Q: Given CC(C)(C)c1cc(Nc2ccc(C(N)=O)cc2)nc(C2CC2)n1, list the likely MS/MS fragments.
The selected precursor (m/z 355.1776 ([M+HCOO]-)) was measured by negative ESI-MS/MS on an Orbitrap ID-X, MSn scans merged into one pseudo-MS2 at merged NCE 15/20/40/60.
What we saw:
mz,intensity,formula
41.9983,3,CNO-
66.0349,3,
266.1663,7,C17H20N3-
275.1305,2,C17H15N4-
291.1617,4,C18H19N4-
293.1410,21,C17H17N4O-
309.1720,100,C18H21N4O-
